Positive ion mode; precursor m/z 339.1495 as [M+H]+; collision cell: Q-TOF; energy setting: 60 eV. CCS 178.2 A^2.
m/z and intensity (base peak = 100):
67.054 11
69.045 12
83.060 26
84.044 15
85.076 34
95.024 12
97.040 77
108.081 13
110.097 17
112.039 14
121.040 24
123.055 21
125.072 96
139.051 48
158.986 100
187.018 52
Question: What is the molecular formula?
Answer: C15H22N4O3S
Question: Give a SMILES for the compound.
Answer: O=S(=O)(c1cnn2c1OCCC2)N1CCN(C23CC(C2)C3)CC1
